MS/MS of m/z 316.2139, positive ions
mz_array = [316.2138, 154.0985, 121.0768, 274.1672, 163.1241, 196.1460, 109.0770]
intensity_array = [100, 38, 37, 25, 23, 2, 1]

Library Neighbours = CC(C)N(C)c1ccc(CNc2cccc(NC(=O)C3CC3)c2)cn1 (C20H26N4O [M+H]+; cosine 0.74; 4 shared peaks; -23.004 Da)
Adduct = [M+H]+
Formula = C17H25N5O
Neutral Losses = C3H6 (propene) to 274.1672
Groups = amide, pyrazole
Smiles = Cc1n[nH]c(C)c1CC(=O)NC1CCCc2cnn(C(C)C)c21
Name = 2-(3,5-dimethyl-1H-pyrazol-4-yl)-N-[1-(propan-2-yl)-4,5,6,7-tetrahydro-1H-indazol-7-yl]acetamide
Instrument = Bruker timsTOF Pro 2
Collision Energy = 20 eV
Ccs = 176.3
